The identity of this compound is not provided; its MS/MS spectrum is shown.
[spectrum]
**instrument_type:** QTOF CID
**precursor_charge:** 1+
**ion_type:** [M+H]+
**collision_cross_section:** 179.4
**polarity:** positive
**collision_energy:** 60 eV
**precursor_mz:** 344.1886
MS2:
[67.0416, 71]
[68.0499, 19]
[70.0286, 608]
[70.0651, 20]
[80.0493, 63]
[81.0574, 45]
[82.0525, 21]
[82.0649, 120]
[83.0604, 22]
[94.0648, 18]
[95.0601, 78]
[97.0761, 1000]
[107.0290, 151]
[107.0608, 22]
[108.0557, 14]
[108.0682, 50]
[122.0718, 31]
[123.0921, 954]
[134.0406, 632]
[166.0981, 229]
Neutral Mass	343.1808
Fragments	166.0981 C8H12N3O+; 134.0406 C8H5FN+; 123.0921 C7H11N2+; 107.0290 C7H4F+; 97.0761 C5H9N2+; 95.0601 C5H7N2+; 70.0286 C3H4NO+; 67.0416 C4H5N+
Formula	C18H22FN5O
Rdbe	10
Groups	nitrile; urea; benzene ring; pyrazole; aryl fluoride
Smiles	CCN(Cc1ccc(C#N)cc1F)C(=O)NC(C)c1cnn(C)c1C
